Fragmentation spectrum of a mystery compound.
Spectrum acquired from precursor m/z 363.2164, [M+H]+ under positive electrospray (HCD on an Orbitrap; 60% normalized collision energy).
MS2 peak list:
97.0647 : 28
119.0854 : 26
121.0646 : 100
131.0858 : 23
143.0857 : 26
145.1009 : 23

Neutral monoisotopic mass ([M+H]+): 363.2164 - 1.0073 = 362.2091 Da
Against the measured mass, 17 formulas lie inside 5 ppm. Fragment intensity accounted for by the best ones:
C21H30O5 -0.6 ppm, 90%
C15H31N4O4P +2.3 ppm, 90%
C22H26N4O -4.2 ppm, 90%
Coverage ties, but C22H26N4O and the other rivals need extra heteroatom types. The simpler C21H30O5 is right (-0.6 ppm; RDBE 7).
My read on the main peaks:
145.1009 C11H13+, loss of C10H18O5
143.0857 C11H11+, loss of C10H20O5
131.0858 C10H11+, loss of C11H20O5
121.0646 C8H9O+, loss of C13H22O4
119.0854 C9H11+, loss of C12H20O5
97.0647 C6H9O+, loss of C15H22O4
Fragment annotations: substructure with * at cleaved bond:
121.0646 *CC1=CC(=O)CCC1(*)C
Pretty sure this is hydrocortisone, C21H30O5, SMILES CC12CCC(=O)C=C1CCC1C2C(O)CC2(C)C1CCC2(O)C(=O)CO.
From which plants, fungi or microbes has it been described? Homo sapiens
